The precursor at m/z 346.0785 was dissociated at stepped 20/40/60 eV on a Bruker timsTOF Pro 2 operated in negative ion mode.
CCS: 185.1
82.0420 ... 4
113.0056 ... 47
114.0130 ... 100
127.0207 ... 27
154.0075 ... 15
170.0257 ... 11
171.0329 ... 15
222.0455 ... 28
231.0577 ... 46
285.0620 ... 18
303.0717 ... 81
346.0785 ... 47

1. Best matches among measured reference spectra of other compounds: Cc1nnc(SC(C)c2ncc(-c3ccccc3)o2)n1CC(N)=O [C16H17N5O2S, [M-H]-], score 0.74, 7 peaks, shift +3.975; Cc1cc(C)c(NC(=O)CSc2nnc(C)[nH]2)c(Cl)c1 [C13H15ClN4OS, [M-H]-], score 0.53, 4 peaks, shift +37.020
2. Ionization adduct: [M-H]-
3. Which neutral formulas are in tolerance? C16H20Cl2FNO2 (+0.8 ppm), C13H8F3N9 (+0.9 ppm), C15H14FN5O2S (+1.6 ppm), C20H11F2N3O (-3.6 ppm), C19H19Cl2NO (+4.1 ppm); 85 CHNOPSFCl formulas within 10 ppm
4. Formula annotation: C15H14FN5O2S
5. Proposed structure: c1cc(F)cc(-c2cnc(CSc3nnc(C)n3CC(N)=O)o2)c1
